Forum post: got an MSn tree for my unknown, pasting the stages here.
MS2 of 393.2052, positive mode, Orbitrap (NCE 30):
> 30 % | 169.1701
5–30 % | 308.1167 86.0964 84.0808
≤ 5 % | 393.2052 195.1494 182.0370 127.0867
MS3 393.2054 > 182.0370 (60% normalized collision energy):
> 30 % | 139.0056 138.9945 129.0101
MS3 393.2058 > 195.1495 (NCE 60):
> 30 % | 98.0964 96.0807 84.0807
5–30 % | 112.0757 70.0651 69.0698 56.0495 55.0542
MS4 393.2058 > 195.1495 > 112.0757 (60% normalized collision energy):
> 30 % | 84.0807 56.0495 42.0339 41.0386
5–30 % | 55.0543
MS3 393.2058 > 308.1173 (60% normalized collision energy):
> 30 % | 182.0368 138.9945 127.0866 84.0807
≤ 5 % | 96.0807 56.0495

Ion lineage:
C20H30ClN4O2+ -(C11H21N3O)-> C9H9ClNO+
C20H30ClN4O2+ -(C9H11ClN2O)-> C11H19N2O+ -(C5H9N)-> C6H10NO+
C20H30ClN4O2+ -(C5H11N)-> C15H19ClN3O2+
Question: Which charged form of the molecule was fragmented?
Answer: [M+H]+
Question: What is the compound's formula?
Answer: C20H29ClN4O2
Question: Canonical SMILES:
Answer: O=C(NCCNC(=O)N1CCCC1CN1CCCCC1)c1ccccc1Cl
